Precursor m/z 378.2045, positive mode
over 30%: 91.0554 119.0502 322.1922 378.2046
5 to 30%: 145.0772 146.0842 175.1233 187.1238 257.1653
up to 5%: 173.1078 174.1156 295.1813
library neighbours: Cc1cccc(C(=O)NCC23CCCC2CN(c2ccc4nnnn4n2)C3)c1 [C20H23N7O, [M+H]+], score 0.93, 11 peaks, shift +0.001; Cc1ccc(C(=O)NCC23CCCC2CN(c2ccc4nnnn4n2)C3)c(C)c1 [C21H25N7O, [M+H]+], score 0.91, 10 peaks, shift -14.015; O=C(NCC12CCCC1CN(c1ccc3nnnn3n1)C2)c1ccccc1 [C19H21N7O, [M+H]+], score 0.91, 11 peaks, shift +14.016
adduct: [M+H]+
formula: C20H23N7O
smiles: Cc1ccccc1C(=O)NCC12CCCC1CN(c1ccc3nnnn3n1)C2
instrument: Bruker timsTOF Pro 2
collision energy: stepped 20/40/60 eV
ccs: 189.1
